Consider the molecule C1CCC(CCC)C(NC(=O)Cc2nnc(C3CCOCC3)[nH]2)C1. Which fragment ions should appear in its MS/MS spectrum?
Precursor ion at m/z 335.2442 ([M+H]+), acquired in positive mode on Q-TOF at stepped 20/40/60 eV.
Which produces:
69.071 <37>; 83.086 <49>; 122.072 <116>; 164.082 <43>; 166.098 <232>; 176.082 <82>; 194.093 <409>; 211.119 <397>; 335.245 <1000>
Collision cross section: 194.3
